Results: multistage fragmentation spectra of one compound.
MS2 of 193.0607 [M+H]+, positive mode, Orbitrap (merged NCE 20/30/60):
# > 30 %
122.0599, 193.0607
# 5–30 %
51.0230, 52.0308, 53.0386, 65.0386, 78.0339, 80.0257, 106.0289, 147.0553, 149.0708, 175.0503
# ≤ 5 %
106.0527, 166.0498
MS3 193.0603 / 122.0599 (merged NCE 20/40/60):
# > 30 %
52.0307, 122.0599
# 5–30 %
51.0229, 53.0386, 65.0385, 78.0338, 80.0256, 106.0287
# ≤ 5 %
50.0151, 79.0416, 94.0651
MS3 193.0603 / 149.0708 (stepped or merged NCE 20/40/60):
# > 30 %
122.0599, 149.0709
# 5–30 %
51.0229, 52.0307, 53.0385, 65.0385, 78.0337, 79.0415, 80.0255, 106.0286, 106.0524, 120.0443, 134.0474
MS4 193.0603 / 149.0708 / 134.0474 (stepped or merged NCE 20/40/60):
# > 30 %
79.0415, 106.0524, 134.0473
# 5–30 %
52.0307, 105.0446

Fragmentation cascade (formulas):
C9H9N2O3+, minus CO2 gives C8H9N2O+, minus CH3 gives C7H6N2O+
formula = C9H8N2O3
smiles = COc1ccc2c(C(=O)O)cnn2c1
